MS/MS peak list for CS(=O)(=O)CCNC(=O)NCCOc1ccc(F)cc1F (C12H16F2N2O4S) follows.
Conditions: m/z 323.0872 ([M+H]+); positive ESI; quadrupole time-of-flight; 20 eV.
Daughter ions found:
high [>30%]:
124.0431 [C3H10NO2S+]
mid [5-30%]:
126.0392 174.0722 [C8H10F2NO+]
low [<5%]:
107.0164 [C3H7O2S+]
